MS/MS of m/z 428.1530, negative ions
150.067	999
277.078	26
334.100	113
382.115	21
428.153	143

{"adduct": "[M-H]-", "candidate_formulas": "C16H22ClF2N9O (-0.3 ppm), C24H20FN5O2 (+0.4 ppm), C16H24FN7O4S (+1.9 ppm), C20H29Cl2F4N (-2.4 ppm); 83 CHNOPSFCl formulas within 5 ppm", "formula": "C24H20FN5O2", "fragments": "334.100 C19H13FN3O2-; 150.067 C7H8N3O-", "rdbe": "17", "smiles": "c1(-c2ccc(F)cc2)nn(-c2ccccc2)cc1CC(=O)NCC(=O)Nc1cccnc1", "instrument": "Orbitrap ID-X", "collision_energy": "NCE 20%"}
